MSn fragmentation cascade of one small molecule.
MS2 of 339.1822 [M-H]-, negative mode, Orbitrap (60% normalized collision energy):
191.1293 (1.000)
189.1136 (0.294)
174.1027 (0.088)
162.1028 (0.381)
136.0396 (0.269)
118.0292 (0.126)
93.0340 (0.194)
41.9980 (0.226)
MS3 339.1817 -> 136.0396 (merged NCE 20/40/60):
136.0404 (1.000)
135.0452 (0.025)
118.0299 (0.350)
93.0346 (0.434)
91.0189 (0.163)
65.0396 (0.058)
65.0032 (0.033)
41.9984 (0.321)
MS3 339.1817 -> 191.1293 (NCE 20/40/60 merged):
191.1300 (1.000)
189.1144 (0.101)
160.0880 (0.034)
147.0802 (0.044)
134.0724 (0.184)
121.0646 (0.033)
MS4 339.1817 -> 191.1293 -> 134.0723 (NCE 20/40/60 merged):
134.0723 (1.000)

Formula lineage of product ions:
C19H23N4O2- -(C12H17N3)-> C7H6NO2-
C19H23N4O2- -(C9H8O2)-> C10H15N4- -(C3H7N)-> C7H8N3-
Q: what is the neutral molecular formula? C19H24N4O2. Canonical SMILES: CCOc1ccccc1C(=O)N1CCC(c2nc(C3CC3)n[nH]2)CC1. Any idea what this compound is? 4-(5-CYCLOPROPYL-4H-1,2,4-TRIAZOL-3-YL)-1-(2-ETHOXYBENZOYL)PIPERIDINE.
